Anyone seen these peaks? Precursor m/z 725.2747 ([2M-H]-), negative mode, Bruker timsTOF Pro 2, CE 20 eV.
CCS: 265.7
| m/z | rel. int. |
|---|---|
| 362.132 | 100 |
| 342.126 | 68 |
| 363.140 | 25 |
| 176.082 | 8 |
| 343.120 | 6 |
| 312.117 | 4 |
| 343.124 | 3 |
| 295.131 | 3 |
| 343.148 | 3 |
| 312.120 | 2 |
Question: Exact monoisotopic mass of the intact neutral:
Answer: 363.1394
Question: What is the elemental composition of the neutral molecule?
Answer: C18H19F2N3O3
Question: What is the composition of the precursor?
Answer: C36H37F4N6O6-
Question: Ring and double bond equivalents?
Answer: 10
Question: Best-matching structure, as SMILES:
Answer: CC1Cc2c(C(=O)NC3(c4c(F)cccc4F)COC3)n[nH]c2C(C)O1
